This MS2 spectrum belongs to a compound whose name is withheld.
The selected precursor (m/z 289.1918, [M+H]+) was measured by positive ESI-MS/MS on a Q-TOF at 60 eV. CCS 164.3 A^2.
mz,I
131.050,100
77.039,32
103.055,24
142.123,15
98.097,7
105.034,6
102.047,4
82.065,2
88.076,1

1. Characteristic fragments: 77.039 = phenyl
2. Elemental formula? C17H24N2O2
3. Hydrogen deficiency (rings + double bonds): 7
4. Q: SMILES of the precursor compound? OCCN1CCC(CNCc2cc3ccccc3o2)CC1
